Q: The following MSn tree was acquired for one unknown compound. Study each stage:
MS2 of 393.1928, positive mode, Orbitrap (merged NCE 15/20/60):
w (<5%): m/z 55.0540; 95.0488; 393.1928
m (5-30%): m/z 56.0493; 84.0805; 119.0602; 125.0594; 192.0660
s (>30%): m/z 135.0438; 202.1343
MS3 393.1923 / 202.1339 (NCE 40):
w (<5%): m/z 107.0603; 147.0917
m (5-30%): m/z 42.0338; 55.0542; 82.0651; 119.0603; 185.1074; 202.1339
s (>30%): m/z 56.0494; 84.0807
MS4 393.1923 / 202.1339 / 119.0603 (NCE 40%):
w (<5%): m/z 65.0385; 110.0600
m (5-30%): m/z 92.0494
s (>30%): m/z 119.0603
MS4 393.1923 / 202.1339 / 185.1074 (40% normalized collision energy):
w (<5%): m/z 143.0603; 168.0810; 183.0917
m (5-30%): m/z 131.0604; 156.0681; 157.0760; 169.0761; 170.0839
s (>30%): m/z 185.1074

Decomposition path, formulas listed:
C22H25N4O3+, minus C10H9NO3 gives C12H16N3+, minus C5H9N gives C7H7N2+
C22H25N4O3+, minus C10H9NO3 gives C12H16N3+, minus H3N gives C12H13N2+
adduct: [M+H]+
formula: C22H24N4O3
smiles: [nH]1cc(C2CCN(C(=O)CNC(=O)c3cccc(OC)c3)CC2)c2cccnc12
